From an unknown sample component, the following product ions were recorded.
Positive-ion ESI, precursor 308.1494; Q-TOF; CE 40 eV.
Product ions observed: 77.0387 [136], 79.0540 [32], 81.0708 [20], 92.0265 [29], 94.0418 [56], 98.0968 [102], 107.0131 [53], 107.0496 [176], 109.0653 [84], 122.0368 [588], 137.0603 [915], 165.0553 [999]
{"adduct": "[M+H]+", "neutral_mass": "307.1420", "precursor_ion": "C16H22NO5+", "fragments": "165.0553 C9H9O3+; 137.0603 C8H9O2+; 122.0368 C7H6O2+; 109.0653 C7H9O+; 107.0496 C7H7O+; 98.0968 C6H12N+; 94.0418 C6H6O+; 77.0387 C6H5+", "diagnostic_ions": "77.0387 = phenyl", "formula": "C16H21NO5", "rdbe": "7", "smiles": "COc1cc(OC)cc(C(=O)NC2(C(=O)O)CCCCC2)c1", "name": "1-(3,5-dimethoxybenzamido)cyclohexane-1-carboxylic acid"}
